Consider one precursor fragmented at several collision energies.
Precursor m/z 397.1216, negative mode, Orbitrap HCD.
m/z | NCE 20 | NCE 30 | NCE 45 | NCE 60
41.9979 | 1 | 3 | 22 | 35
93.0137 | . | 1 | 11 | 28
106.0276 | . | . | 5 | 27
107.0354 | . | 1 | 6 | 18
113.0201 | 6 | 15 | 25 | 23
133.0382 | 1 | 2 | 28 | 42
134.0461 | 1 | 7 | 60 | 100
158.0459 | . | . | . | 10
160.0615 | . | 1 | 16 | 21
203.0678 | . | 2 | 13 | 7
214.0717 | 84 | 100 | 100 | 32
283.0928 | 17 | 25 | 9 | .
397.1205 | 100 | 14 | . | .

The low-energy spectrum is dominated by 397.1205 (C19H15F2N6O2-), the high-energy spectrum by 134.0461 (C5H4N5-).
{"adduct": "[M-H]-", "formula": "C19H16F2N6O2", "smiles": "c12cnn(CCNC(=O)c3ccc(F)cc3F)c1ncnc2NCc1ccco1"}
